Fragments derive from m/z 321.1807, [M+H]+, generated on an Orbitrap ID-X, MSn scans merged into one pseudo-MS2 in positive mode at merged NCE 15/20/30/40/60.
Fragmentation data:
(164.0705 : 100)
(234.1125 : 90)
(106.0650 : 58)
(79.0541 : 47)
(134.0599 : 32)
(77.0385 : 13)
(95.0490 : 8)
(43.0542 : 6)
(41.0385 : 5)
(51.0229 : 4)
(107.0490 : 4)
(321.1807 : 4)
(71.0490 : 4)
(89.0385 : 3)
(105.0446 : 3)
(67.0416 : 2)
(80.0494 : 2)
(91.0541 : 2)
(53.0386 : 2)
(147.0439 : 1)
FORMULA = C17H24N2O4
SMILES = CC(C)C(=O)NCC(c1ccc2c(c1)OCO2)N1CCOCC1
